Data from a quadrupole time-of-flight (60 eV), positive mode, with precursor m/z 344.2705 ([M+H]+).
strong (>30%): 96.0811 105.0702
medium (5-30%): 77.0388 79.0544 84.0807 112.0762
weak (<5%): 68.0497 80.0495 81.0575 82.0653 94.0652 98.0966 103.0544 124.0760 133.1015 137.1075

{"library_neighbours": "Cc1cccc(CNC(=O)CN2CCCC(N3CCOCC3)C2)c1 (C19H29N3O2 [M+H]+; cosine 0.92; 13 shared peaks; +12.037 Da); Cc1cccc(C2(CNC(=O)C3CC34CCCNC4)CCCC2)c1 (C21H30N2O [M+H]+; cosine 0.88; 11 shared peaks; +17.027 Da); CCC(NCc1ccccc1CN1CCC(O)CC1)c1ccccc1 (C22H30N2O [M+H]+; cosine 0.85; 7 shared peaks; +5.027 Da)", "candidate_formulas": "C19H38NO2P (-2.3 ppm), C21H33N3O (+2.5 ppm), C11H31F2N9O (+3.7 ppm); 8 CHNOPSFCl formulas within 10 ppm", "formula": "C21H33N3O", "groups": "amide; tertiary amine; benzene ring; piperidine; pyrrolidine", "smiles": "Cc1ccccc1CC(C)NC(=O)CN1CCCC(N2CCCC2)C1"}
